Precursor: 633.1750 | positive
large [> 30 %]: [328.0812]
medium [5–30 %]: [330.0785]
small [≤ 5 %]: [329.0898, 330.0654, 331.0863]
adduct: [2M+Na]+
formula: C15H16ClN3O2
instrument: Bruker timsTOF Pro 2
collision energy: 20 eV
ccs: 234.9
